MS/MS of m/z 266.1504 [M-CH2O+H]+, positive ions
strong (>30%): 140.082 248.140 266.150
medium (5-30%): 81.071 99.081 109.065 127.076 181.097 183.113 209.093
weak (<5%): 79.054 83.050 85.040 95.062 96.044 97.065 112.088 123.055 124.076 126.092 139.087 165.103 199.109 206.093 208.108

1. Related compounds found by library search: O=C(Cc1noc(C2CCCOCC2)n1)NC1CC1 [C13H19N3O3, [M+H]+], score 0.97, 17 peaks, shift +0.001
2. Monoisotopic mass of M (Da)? 295.1532
3. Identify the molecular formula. C14H21N3O4
4. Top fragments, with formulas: 248.140 C13H18N3O2+; 140.082 C6H10N3O+; 127.076 C7H11O2+
5. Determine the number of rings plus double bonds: 6
6. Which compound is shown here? 2-methyl-2-[4-(2-methyloxane-4-amido)-1H-pyrazol-1-yl]propanoic acid
7. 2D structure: CC1CC(C(=O)Nc2cnn(C(C)(C)C(=O)O)c2)CCO1
8. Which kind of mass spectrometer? Bruker timsTOF Pro 2
9. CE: 20 eV
10. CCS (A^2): 161.5
